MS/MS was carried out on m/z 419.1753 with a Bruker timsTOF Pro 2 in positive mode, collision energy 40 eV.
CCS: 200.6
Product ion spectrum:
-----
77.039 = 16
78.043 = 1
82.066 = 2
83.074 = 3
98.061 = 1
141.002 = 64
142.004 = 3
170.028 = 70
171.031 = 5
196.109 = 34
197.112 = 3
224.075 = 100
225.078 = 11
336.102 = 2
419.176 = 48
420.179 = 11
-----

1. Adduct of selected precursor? [M+H]+
2. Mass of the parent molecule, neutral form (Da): 418.1675
3. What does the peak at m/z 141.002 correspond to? C6H5O2S+
4. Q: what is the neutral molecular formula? C20H26N4O4S
5. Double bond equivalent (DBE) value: 10
6. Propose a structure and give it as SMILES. O=c1cc(N2CCC(O)CC2)cnn1C1CCCN(S(=O)(=O)c2ccccc2)C1
